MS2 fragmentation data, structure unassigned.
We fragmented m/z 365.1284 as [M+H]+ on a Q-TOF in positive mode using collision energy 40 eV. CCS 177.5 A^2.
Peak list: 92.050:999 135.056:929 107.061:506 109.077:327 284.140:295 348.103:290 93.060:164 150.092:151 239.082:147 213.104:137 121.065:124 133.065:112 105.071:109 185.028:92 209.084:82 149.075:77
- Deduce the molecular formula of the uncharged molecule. C16H20N4O4S
- Structure, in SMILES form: COc1ccc(CCNC(=O)NCc2cccnc2)cc1S(N)(=O)=O
- Name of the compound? 3-[2-(4-methoxy-3-sulfamoylphenyl)ethyl]-1-[(pyridin-3-yl)methyl]urea
